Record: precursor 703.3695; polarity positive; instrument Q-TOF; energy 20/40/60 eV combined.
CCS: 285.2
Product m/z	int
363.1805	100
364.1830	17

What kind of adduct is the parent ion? [2M+Na]+. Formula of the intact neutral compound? C19H24N4O2.
